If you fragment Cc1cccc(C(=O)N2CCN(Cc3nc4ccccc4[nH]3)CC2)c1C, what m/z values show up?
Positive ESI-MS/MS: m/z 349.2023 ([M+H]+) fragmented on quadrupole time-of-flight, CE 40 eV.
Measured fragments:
m_z 105.0709 int 21.2 ion C8H9+, m_z 131.0612 int 8.7 ion C8H7N2+, m_z 133.0656 int 100.0 ion C9H9O+, m_z 231.1498 int 5.0 ion C14H19N2O+
